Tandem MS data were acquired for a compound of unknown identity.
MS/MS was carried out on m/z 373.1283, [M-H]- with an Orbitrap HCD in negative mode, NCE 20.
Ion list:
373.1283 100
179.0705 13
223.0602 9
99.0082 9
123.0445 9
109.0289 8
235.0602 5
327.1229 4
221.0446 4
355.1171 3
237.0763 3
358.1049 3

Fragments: 223.0602 C11H11O5-, 179.0705 C10H11O3-, 99.0082 C4H3O3-
Formula: C20H22O7
Np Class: Shikimates and Phenylpropanoids > Lignans > Dibenzylbutyrolactone lignans
Groups: lactone, phenol, alcohol, methoxy, benzene ring
Smiles: c1(O)ccc(CC2(O)C(=O)OCC2Cc2ccc(O)c(OC)c2)cc1OC
Reported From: Wikstroemia indica, Trachelospermum axillare, Bupleurum salicifolium and others
